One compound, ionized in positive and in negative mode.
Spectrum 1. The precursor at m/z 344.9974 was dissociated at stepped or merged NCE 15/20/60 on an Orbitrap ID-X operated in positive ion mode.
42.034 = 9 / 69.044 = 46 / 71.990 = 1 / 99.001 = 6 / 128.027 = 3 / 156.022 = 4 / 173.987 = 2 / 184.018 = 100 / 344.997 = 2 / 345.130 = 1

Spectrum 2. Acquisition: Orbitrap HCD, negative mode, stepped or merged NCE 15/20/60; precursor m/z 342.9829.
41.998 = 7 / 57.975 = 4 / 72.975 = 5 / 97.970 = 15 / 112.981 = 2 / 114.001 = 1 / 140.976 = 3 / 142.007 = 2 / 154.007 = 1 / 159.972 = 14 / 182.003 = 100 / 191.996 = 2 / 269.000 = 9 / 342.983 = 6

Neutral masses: 343.9901 from 344.9974 as [M+H]+; 343.9902 from 342.9829 as [M-H]-.
{"formula": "C12H10Cl2N4O2S", "fragments": "from the [M-H]- precursor, 182.003 C6H4N3O2S-; 159.972 C6H4Cl2N-; 72.975 C2HOS-; 57.975 CNS-; 41.998 CNO-", "smiles": "Cc1n[nH]c(SCC(=O)Nc2c(Cl)cccc2Cl)nc1=O"}
